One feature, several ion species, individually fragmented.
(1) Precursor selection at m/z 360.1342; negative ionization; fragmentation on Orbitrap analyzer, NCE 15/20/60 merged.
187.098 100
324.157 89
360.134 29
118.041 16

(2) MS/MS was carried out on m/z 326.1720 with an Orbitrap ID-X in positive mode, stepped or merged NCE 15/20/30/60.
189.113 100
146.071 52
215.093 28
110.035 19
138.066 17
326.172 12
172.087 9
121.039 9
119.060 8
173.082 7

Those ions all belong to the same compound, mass 325.1648 from 360.1342 as [M+Cl]-; 325.1647 from 326.1720 as [M+H]+.
{"formula": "C16H19N7O", "fragments": "from the [M+Cl]- precursor, 324.157 C16H18N7O-; 187.098 C10H11N4-; 118.041 C6H4N3-", "smiles": "CCn1cc(NC(=O)N2CCN(c3ccc(C#N)cn3)CC2)cn1"}
